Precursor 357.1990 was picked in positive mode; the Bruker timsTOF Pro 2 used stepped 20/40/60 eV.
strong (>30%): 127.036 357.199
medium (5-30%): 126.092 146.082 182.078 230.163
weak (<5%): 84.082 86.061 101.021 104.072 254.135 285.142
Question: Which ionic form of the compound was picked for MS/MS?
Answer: [M+H]+
Question: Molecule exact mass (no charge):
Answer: 356.1911
Question: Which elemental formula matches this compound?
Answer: C18H26F2N2O3
Question: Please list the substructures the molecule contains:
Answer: amide, tertiary amine, benzene ring, morpholine, aryl fluoride
Question: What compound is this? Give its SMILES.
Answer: CN(C)C(=O)COCC1CN(Cc2ccc(F)c(F)c2)CC(C)(C)O1
